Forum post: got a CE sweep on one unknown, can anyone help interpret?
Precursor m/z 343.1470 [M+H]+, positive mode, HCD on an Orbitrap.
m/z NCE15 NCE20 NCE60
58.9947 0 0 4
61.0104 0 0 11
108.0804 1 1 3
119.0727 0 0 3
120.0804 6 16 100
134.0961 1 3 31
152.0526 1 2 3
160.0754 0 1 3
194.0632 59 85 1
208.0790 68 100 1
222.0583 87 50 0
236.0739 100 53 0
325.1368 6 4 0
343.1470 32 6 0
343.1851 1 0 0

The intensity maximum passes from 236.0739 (C12H14NO2S+) at low energy to 120.0804 (C8H10N+) at high energy.
What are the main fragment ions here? 236.0739 C12H14NO2S+, 222.0583 C11H12NO2S+, 208.0790 C11H14NOS+, 194.0632 C10H12NOS+, 134.0961 C9H12N+, 120.0804 C8H10N+, 61.0104 C2H5S+. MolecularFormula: C19H22N2O2S. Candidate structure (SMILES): c1cccc(CC)c1NC(=O)CSCC(=O)Nc1ccc(C)cc1.
